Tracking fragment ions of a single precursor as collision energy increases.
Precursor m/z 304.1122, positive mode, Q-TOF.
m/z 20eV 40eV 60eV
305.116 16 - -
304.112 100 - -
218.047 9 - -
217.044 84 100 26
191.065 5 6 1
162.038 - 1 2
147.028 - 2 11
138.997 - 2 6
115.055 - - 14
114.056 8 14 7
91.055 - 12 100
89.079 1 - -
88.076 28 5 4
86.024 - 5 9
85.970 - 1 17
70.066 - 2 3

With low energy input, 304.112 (C15H18N3O2S+) is the prominent product ion; with high energy input, 91.055 (C7H7+) is.
Q: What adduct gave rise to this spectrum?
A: [M+H]+
Q: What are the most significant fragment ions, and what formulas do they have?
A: 217.044 C11H9N2OS+; 114.056 C5H8NO2+; 91.055 C7H7+; 88.076 C4H10NO+
Q: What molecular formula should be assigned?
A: C15H17N3O2S
Q: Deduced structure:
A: c1(NC(=O)N2CCC(O)C2)ncc(Cc2ccccc2)s1
